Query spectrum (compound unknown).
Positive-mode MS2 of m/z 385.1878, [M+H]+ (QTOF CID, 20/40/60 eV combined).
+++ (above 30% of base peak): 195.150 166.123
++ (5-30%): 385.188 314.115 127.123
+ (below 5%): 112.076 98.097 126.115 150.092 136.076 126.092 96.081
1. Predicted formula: C20H24N4O4
2. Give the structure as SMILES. CC1(C)CN(C(=O)C2CC2)CCN1Cc1nc(-c2ccc3c(c2)OCO3)no1
